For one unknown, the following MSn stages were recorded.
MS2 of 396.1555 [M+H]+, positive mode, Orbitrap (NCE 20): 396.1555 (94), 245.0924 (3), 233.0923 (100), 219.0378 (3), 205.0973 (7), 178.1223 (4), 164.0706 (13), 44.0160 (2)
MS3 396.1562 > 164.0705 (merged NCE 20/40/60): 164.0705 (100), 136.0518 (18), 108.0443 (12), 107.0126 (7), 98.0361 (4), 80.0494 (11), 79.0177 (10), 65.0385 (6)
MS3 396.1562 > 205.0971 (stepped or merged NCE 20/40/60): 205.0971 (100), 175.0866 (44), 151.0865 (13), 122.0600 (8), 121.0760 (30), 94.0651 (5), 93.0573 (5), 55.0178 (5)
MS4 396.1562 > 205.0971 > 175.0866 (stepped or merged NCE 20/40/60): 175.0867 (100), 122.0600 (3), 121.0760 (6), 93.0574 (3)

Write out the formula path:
C21H22N3O5+ -(C12H12N2O3)-> C9H10NO2+
C21H22N3O5+ -(C10H9NO3)-> C11H13N2O2+ -(CH2O)-> C10H11N2O+
formula	C21H21N3O5
smiles	c1nc2c(cc1NC(=O)C1CC(=O)N(c3ccc4c(c3)OCCO4)C1)COCC2
